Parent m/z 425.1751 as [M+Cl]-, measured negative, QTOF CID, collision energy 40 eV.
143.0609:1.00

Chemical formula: C23H26N4O2. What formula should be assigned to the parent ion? C23H26ClN4O2-. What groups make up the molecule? amide, alcohol, benzene ring, pyridine, imidazole. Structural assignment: Cc1cncc(CC(=O)NC2CC(Cn3ccnc3-c3ccccc3)CC2O)c1.
